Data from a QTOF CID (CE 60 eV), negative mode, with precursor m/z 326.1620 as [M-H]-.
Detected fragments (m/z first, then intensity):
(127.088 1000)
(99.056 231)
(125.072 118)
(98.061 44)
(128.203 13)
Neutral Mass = 327.1695
Formula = C17H21N5O2
Groups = amide, urea, benzene ring, pyrrolidine, pyrazole
Smiles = CN(Cc1cc(-c2ccccc2)[nH]n1)C(=O)C1CCCN1C(N)=O
